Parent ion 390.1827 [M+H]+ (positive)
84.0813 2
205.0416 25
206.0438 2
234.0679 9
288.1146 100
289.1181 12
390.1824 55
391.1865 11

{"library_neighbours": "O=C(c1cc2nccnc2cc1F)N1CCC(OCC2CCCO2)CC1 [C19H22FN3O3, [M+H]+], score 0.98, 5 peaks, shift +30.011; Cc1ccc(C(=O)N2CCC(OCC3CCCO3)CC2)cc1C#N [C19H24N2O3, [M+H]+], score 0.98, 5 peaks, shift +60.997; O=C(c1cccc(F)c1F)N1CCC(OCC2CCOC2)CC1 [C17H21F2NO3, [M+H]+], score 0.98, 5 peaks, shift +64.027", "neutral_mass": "389.1751", "formula": "C20H24FN3O4", "fragments": "288.1146 C15H15FN3O2+; 234.0679 C11H9FN3O2+; 205.0416 C10H6FN2O2+", "diagnostic_ions": "84.0813 = tetrahydropyridinium (piperidine type)", "smiles": "O=C(c1nn(-c2ccccc2F)cc1O)N1CCC(OCC2CCCO2)CC1", "name": "1-(2-fluorophenyl)-3-{4-[(oxolan-2-yl)methoxy]piperidine-1-carbonyl}-1H-pyrazol-4-ol", "instrument": "Bruker timsTOF Pro 2", "collision_energy": "20 eV", "ccs": "190.8"}
